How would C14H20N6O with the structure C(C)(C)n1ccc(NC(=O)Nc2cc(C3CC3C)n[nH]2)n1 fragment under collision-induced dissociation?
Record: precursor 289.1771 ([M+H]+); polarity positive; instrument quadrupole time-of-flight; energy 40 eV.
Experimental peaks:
intense, over 30%: 84.056 [C3H6N3+]	96.056 [C4H6N3+]	110.035 [C4H4N3O+]	138.103 [C7H12N3+]
moderate, 5 to 30%: 122.035 [C5H4N3O+]	126.103 [C6H12N3+]	152.083 [C7H10N3O+]	164.082 [C8H10N3O+]
faint, up to 5%: 82.040 [C3H4N3+]	94.065 [C6H8N+]	121.076 [C7H9N2+]	123.079
Ion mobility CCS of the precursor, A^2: 174.7
